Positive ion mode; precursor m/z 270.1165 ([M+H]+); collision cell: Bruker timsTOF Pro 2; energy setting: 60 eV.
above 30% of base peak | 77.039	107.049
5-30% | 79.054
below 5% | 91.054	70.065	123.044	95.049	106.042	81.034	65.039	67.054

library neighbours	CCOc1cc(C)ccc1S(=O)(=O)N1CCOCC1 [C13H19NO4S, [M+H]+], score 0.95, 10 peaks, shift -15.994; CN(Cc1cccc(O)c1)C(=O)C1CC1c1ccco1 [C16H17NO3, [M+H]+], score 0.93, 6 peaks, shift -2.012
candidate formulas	C13H17ClFN3 (-1.0 ppm), C10H20FNO4S (-1.8 ppm), C13H19NO3S (+2.4 ppm), C8H14F3N5O2 (-2.7 ppm); 15 CHNOPSFCl formulas within 10 ppm
formula	C13H19NO3S
fragments	107.049 C7H7O+, 91.054 C7H7+, 79.054 C6H7+, 77.039 C6H5+, 70.065 C4H8N+
diagnostic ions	77.039 = phenyl, 70.065 = pyrrolinium (proline/pyrrolidine immonium)
smiles	CCOc1cc(C)ccc1S(=O)(=O)N1CCCC1
name	1-(2-ethoxy-4-methylbenzenesulfonyl)pyrrolidine
